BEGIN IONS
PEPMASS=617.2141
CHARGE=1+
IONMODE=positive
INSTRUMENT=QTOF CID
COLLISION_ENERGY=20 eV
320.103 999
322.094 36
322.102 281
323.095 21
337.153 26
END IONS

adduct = [2M+Na]+
formula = C15H20ClNO3
precursor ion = C30H40Cl2N2NaO6+
